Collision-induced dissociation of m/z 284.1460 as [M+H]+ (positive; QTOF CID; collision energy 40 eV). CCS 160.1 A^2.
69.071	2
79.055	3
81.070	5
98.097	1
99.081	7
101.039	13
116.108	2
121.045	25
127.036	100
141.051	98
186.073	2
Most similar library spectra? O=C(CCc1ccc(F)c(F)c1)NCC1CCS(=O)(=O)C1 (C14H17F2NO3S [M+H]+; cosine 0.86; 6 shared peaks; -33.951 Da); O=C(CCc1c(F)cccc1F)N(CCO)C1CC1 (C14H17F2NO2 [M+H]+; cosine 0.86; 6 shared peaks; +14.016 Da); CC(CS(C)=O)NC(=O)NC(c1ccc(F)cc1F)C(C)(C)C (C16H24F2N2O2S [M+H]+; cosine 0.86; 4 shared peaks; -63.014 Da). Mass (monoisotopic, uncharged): 283.1384. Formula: C15H19F2NO2. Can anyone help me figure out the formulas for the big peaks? 141.051 C8H7F2+, 127.036 C7H5F2+, 121.045 C8H6F+. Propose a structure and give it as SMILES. CC(NC(=O)CCc1ccc(F)cc1F)C1CCOC1.
